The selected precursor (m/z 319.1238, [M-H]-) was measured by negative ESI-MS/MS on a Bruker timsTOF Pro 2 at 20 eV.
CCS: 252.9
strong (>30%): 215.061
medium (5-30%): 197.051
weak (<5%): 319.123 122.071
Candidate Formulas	C15H17F5N2 (-0.4 ppm), C15H20N4O2S (+1.2 ppm), C10H23F3N4S2 (-1.7 ppm), C11H22F2O8 (+8.8 ppm); 47 CHNOPSFCl formulas within 10 ppm
Formula	C15H20N4O2S
Smiles	Cn1c(CNS(=O)(=O)CCc2ccccc2)nnc1C1CC1
